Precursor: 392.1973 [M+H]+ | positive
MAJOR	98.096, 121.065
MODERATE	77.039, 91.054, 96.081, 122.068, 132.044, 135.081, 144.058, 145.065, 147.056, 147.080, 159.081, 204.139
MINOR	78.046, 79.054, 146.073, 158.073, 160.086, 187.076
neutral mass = 391.1896
formula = C23H25N3O3
fragments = 204.139 C13H18NO+, 121.065 C8H9O+, 98.096 C6H12N+
diagnostic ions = 91.054 = benzyl/tropylium, 77.039 = phenyl
smiles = COc1ccc(C2CCCCCN2C(=O)Cn2ncc(=O)c3ccccc32)cc1
instrument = Bruker timsTOF Pro 2
collision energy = 60 eV
ccs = 194.9
